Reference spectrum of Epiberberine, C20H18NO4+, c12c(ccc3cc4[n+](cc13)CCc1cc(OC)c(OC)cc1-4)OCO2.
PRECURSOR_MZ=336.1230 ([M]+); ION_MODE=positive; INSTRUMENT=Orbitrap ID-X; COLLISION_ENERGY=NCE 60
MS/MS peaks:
**Large (> 30 %)** 292.0981 [C18H14NO3+]; 320.0928 [C19H14NO4+]
**Medium (5–30 %)** 70.0650; 262.0864 [C17H12NO2+]; 263.0948 [C17H13NO2+]; 264.1024 [C17H14NO2+]; 275.0946 [C18H13NO2+]; 290.0826 [C18H12NO3+]; 291.0899 [C18H13NO3+]; 318.0768
**Small (≤ 5 %)** 336.1224 [C20H18NO4+]
